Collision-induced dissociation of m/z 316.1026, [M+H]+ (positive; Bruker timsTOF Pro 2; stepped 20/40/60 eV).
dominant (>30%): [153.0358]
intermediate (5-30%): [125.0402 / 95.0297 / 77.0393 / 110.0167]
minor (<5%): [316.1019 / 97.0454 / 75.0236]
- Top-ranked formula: C14H18FNO4S
- Suggested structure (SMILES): COc1cc(C(=O)N(C)CC2CCS(=O)(=O)C2)ccc1F
